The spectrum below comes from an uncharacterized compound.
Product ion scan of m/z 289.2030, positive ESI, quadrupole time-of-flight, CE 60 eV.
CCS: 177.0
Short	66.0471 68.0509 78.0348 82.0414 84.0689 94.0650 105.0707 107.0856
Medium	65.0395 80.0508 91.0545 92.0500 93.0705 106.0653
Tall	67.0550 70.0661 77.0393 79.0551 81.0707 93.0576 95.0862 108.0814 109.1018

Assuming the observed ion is [M+H]+, M is 289.2030 - 1.0073 = 288.1957 Da.
Of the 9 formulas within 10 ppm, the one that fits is C16H24N4O (+2.5 ppm, RDBE 7).
Diagnostic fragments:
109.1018 C8H13+, loss of C8H12N4O
108.0814 C7H10N+, loss of C9H15N3O
95.0862 C7H11+, loss of C9H14N4O
81.0707 C6H9+, loss of C10H16N4O
79.0551 C6H7+, loss of C10H18N4O
70.0661 C4H8N+, loss of C12H17N3O
67.0550 C5H7+, loss of C11H18N4O
Matched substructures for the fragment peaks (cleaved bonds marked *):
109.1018 *CC1CC2CCC1C2
95.0862 *C1CC2CCC1C2
81.0707 *CC1CCC(*)C1
79.0551 *CC1CCC(*)C1
Solution: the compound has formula C16H24N4O and SMILES C1CCC1n1cc(CNC(=O)CC2CC3CCC2C3)nn1.
